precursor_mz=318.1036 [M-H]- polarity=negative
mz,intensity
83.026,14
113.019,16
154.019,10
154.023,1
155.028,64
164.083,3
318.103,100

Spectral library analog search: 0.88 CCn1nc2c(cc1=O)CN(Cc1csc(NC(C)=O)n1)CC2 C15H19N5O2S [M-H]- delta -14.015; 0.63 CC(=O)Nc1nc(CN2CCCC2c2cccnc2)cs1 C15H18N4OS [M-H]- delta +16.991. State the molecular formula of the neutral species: C14H17N5O2S. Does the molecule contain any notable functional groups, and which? amide; tertiary amine; thiazole. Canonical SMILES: CC(=O)Nc1nc(CN2CCc3nn(C)c(=O)cc3C2)cs1. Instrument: Bruker timsTOF Pro 2. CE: 20 eV. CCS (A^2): 181.6.
